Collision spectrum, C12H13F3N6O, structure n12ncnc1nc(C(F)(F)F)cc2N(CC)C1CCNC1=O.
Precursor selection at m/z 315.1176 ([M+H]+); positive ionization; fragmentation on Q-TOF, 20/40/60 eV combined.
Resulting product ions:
(162.028 3);
(183.048 3);
(184.044 3);
(203.055 12);
(204.051 6) C6H5F3N5+;
(216.050 6) C7H5F3N5+;
(230.066 66) C8H7F3N5+;
(232.081 4) C8H9F3N5+;
(258.097 2) C10H11F3N5+;
(287.087 8) C10H10F3N6O+;
(315.119 100) C12H14F3N6O+
